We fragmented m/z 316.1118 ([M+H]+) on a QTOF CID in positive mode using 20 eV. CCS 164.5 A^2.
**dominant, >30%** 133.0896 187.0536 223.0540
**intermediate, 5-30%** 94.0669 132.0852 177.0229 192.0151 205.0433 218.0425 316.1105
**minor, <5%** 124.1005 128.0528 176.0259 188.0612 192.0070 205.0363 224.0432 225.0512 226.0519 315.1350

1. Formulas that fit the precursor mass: C16H17N3O2S (+1.2 ppm), C11H18ClN7S (+3.9 ppm), C13H15F2N3O4 (+4.6 ppm); 47 CHNOPSFCl formulas within 10 ppm
2. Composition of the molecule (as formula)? C16H17N3O2S
3. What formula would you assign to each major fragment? 223.0540 C10H11N2O2S+, 205.0433 C10H9N2OS+, 187.0536 C7H11N2O2S+
4. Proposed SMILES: CN(C(C)(C#N)C1CC1)S(=O)(=O)c1cccc2cccnc12
